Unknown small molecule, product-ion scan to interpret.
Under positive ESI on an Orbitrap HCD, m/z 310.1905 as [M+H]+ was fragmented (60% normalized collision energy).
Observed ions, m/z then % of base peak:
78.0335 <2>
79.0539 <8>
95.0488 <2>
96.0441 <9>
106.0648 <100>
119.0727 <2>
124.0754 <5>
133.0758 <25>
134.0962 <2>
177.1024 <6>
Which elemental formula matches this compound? C19H23N3O
Annotated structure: CCc1cccnc1C(=O)N1CCN(c2cccc(C)c2)CC1
